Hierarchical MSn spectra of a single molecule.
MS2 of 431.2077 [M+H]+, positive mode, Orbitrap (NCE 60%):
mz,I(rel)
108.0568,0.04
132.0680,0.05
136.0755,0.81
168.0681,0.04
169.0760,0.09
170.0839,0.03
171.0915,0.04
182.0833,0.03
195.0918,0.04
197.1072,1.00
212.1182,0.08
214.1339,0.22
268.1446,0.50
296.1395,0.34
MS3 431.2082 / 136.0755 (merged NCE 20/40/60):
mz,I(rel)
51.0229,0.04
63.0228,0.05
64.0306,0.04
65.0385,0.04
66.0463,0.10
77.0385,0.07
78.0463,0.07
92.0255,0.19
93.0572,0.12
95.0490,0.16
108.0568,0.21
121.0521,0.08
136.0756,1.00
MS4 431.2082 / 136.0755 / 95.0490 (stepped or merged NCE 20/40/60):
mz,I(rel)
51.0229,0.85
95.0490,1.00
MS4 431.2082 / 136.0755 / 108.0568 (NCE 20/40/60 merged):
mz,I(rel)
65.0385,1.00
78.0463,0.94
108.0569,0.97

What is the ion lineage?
C25H27N4O3+, minus C17H17N3O2 gives C8H10NO+, minus C2H3N gives C6H7O+
C25H27N4O3+, minus C17H17N3O2 gives C8H10NO+, minus CH2N gives C7H8O+
Formula	C25H26N4O3
Smiles	COc1cccc(N2CC(C(=O)N3CCC(c4ccc5cccnc5n4)CC3)CC2=O)c1
